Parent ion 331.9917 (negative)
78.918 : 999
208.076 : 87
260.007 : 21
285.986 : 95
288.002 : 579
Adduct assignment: [M-H]-. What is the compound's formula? C15H12BrNO3. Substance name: Bromfenac. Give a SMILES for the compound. Nc1c(CC(=O)O)cccc1C(=O)c1ccc(Br)cc1. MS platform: Orbitrap ID-X, MSn scans merged into one pseudo-MS2. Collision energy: stepped or merged NCE 15/20/40/60.
